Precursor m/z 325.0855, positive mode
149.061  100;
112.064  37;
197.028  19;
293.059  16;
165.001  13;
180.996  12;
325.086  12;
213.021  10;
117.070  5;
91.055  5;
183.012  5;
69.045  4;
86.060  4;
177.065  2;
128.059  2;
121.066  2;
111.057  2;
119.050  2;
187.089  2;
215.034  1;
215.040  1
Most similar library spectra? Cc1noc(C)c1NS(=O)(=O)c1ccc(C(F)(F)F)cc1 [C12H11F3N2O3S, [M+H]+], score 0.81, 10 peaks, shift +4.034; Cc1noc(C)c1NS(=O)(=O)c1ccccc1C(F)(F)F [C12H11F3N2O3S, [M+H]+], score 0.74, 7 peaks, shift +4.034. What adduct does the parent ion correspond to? [M+H]+. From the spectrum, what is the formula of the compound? C14H16N2O5S. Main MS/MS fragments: 293.059 C13H13N2O4S+, 197.028 C9H9O3S+, 165.001 C8H5O2S+, 149.061 C9H9O2+, 112.064 C5H8N2O+. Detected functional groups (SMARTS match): ester, methoxy, sulfonamide, benzene ring. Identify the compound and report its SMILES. COC(=O)c1cccc(S(=O)(=O)Nc2c(C)noc2C)c1C. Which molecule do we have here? methyl 3-[(3,5-dimethyl-1,2-oxazol-4-yl)sulfamoyl]-2-methylbenzoate. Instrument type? Bruker timsTOF Pro 2. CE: 20 eV. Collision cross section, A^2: 171.7.
